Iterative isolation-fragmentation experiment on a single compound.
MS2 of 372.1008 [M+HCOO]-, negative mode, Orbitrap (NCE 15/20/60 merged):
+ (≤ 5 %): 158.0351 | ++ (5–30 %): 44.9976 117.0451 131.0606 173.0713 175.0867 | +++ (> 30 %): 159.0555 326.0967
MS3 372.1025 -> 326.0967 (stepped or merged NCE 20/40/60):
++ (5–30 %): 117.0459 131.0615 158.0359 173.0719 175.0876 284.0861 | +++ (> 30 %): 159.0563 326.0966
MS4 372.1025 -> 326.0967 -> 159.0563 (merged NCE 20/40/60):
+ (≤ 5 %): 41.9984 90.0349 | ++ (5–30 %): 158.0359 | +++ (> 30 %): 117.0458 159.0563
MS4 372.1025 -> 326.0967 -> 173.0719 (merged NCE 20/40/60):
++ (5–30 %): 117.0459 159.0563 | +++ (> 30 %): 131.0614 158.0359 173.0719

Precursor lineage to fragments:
C18H18N3O4S- -(CH2O2)-> C17H16N3O2S- -(C8H9NOS)-> C9H7N2O-
C18H18N3O4S- -(CH2O2)-> C17H16N3O2S- -(C7H7NOS)-> C10H9N2O-
Based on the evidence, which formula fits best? C17H17N3O2S. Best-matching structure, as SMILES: c1(NC(C)=O)ccc(C2=NN(C(C)=O)C(c3cccs3)C2)cc1.
